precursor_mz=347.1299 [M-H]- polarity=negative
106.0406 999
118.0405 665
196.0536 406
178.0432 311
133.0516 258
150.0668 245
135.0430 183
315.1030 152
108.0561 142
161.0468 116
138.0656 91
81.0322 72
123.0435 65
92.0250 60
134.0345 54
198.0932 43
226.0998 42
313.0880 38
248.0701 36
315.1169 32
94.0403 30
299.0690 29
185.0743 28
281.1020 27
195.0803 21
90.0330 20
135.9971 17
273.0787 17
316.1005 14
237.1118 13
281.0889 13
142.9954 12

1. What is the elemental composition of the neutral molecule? C17H21ClN4O2
2. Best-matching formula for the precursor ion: C17H20ClN4O2-
3. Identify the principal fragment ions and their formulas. 196.0536 C10H11ClNO-, 178.0432 C10H9ClN-, 133.0516 C6H5N4-, 118.0405 C6H4N3-, 106.0406 C5H4N3-
4. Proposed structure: COC1CC(c2ncn[nH]2)N(C(=O)c2ccc(C(C)C)c(Cl)c2)C1
5. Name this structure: 5-[(2S,4R)-1-[3-chloro-4-(propan-2-yl)benzoyl]-4-methoxypyrrolidin-2-yl]-1H-1,2,4-triazole
6. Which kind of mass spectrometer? Bruker timsTOF Pro 2
7. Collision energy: 40 eV
8. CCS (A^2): 189.3
